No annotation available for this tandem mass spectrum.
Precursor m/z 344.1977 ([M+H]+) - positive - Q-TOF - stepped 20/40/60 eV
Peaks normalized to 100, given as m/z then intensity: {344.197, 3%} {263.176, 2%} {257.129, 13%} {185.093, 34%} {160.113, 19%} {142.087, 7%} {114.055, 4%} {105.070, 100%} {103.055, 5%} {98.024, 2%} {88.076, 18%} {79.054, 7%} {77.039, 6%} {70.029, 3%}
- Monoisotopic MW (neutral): 343.1896
- Which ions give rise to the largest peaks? 257.129 C15H17N2O2+; 185.093 C8H13N2O3+; 160.113 C11H14N+; 105.070 C8H9+; 88.076 C4H10NO+
- Which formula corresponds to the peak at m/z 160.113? C11H14N+
- Losses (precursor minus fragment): C4H9NO (morpholine) to 257.129
- What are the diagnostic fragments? 77.039 = phenyl
- Candidate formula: C19H25N3O3
- How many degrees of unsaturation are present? 9
- Elucidated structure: C#CCN(Cc1ccc(C)cc1)C(=O)NCCC(=O)N1CCOCC1
